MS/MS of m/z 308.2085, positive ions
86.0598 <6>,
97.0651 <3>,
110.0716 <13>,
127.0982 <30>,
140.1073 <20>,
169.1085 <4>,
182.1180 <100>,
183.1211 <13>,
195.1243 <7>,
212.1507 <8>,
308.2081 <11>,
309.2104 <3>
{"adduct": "[M+H]+", "formula": "C15H25N5O2", "fragments": "182.1180 C10H16NO2+; 140.1073 C8H14NO+; 127.0982 C5H11N4+", "smiles": "CCC(NC(=O)CC(C)NC(=O)C1CCCC1)c1nnc[nH]1", "instrument": "Bruker timsTOF Pro 2", "collision_energy": "20 eV", "ccs": "176.8"}
